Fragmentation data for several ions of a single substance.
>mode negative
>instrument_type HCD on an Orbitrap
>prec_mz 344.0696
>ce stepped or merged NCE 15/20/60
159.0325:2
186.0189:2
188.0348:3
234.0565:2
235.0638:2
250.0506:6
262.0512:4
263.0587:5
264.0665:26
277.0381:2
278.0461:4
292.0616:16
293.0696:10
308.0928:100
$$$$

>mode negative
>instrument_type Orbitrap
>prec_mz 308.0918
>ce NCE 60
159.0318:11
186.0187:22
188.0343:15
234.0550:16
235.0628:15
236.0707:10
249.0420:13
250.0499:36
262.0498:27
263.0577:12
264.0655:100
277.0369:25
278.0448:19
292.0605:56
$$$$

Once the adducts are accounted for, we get 309.1002 from 344.0696 as [M+Cl]-, 309.0991 from 308.0918 as [M-H]-.
- Top-ranked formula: C18H15NO4
- Major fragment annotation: from the [M-H]- precursor, 292.0605 C17H10NO4-; 277.0369 C16H7NO4-; 264.0655 C16H10NO3-; 262.0498 C16H8NO3-; 250.0499 C15H8NO3-
- Enter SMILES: COc1cc(OC)c2c(=O)c(C(=O)c3ccccc3)c[nH]c2c1
